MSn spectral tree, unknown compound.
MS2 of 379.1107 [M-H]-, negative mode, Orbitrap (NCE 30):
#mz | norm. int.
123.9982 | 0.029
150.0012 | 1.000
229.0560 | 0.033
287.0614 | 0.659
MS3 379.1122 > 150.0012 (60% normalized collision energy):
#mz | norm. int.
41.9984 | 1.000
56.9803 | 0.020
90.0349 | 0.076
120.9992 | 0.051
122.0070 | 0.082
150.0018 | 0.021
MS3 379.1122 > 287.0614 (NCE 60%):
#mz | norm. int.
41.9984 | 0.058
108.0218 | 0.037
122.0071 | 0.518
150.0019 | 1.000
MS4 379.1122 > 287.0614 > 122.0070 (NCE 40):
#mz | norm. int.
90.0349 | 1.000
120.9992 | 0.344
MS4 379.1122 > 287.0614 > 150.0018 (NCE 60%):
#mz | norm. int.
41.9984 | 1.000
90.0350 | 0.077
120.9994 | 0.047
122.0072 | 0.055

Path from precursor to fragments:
C21H19N2O3S- -(C14H15NO2)-> C7H4NOS-
formula: C21H20N2O3S
smiles: COc1ccc(OCC(=O)Nc2ccc(SCc3cccnc3)cc2)cc1
